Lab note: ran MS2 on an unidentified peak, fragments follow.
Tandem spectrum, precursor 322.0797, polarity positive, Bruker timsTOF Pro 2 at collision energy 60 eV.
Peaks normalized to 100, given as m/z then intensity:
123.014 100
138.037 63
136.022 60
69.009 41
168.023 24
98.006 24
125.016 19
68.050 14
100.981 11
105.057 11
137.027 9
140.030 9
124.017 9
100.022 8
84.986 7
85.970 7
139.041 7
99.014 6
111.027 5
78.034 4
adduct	[M+H]+
formula	C13H15N5OS2
smiles	O=C(Nc1nnc(C2CC2)s1)NC(c1nccs1)C1CC1
